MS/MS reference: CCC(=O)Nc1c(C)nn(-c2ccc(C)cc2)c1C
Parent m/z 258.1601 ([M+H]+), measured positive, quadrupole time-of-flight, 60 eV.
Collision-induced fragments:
{"mzs": [78.035, 91.055, 95.061, 96.069, 106.067, 115.055, 118.066, 132.082, 142.067, 143.073, 144.081, 145.077, 157.090, 168.068, 169.077, 170.085], "intensities": [12, 100, 61, 10, 11, 32, 24, 25, 10, 29, 27, 58, 11, 10, 76, 14]}
